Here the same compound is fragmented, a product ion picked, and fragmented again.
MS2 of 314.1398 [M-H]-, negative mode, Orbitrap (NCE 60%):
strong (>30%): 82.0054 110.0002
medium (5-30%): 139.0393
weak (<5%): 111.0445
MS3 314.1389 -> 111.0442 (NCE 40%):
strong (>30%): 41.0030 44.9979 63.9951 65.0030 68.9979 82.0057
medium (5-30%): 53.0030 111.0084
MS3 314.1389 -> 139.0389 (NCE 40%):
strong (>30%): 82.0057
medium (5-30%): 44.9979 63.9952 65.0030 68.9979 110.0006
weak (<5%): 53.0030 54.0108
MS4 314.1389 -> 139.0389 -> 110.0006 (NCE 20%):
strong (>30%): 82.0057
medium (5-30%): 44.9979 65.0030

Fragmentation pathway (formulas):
C18H20NO4- -(C12H13NO2)-> C6H7O2-
{"formula": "C18H21NO4", "smiles": "CCCCc1ccc(NC(=O)c2cc(=O)c(OCC)co2)cc1"}
